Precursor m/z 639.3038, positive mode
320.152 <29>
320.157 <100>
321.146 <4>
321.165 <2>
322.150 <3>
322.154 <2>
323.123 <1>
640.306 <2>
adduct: [2M+H]+
neutral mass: 319.1467
formula: C15H21N5OS
instrument: Bruker timsTOF Pro 2
collision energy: 20 eV
ccs: 272.8
